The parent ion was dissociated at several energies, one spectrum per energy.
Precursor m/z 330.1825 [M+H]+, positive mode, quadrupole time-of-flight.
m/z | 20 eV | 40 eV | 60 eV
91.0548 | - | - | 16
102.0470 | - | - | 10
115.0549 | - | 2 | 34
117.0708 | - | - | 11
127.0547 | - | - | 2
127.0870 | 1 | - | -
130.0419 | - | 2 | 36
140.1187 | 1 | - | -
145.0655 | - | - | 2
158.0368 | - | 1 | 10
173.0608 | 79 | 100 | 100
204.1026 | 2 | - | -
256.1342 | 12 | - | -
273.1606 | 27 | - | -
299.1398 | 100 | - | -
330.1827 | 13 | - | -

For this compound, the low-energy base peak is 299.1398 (C17H19N2O3+) and the high-energy base peak is 173.0608 (C11H9O2+).
Which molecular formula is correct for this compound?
C18H23N3O3
Annotated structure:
C1CN(C(=O)c2coc3ccc(CC)cc23)CCC1NC(=O)NC
Compound:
1-[1-(5-ethyl-1-benzofuran-3-carbonyl)piperidin-4-yl]-3-methylurea
